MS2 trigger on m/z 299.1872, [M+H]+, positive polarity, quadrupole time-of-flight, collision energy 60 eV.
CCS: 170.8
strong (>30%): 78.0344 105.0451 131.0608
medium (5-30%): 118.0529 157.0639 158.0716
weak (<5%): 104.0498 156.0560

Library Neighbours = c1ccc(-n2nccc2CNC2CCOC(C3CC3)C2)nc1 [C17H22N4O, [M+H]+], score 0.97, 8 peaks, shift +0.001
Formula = C17H22N4O
Fragments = 158.0716 C9H8N3+; 131.0608 C8H7N2+; 118.0529 C7H6N2+; 105.0451 C6H5N2+; 78.0344 C5H4N+
Rdbe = 9
Smiles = c1(-n2nccc2CNC2CCOC3(CCC3)C2)ccccn1
